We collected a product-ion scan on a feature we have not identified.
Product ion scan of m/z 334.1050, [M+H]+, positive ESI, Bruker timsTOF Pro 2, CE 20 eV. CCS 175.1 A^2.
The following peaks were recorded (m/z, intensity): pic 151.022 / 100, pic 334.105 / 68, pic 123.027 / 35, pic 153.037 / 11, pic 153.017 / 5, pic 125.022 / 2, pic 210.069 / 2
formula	C16H19N3OS2
smiles	Cc1csc(N2CCN(C(=O)c3sccc3C3CC3)CC2)n1
